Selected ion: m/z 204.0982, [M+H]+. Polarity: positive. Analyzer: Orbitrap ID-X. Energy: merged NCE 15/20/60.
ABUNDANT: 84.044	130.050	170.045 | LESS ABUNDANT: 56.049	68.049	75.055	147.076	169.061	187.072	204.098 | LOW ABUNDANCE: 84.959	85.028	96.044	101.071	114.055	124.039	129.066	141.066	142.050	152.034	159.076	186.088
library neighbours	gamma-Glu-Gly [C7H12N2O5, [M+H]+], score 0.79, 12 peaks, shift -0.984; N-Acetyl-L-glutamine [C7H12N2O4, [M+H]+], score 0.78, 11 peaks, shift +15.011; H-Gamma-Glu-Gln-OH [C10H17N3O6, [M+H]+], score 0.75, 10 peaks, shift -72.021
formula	C7H13N3O4
fragments	187.072 C7H11N2O4+, 170.045 C7H8NO4+, 147.076 C5H11N2O3+, 130.050 C5H8NO3+, 84.044 C4H6NO+, 75.055 C2H7N2O+, 68.049 C4H6N+, 56.049 C3H6N+
neutral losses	H3N (ammonia) to 187.072, C5H7NO3 (pyroglutamic acid) to 75.055
class	Amino acids, peptides, and analogues
groups	carboxylic acid, amide, primary amine
smiles	NCC(=O)NC(CCC(N)=O)C(=O)O
name	Glycyl-l-glutamine
